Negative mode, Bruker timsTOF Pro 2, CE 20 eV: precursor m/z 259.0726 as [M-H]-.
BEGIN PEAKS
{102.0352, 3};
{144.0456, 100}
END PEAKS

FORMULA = C13H12N2O4
FRAGMENTS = 144.0456 C9H6NO-
SMILES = c1c(C(=O)NC(C)C(=O)O)noc1-c1ccccc1
